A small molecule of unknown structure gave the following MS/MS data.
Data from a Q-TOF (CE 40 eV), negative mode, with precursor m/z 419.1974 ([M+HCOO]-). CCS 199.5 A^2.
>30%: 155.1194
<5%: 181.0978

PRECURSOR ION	C17H31N4O6S-
FORMULA	C16H30N4O4S
RDBE	4
GROUPS	amide; sulfonamide; urea; piperidine
SMILES	CS(=O)(=O)N1CCC(CNC(=O)NCC(=O)NC2CCCCC2)CC1
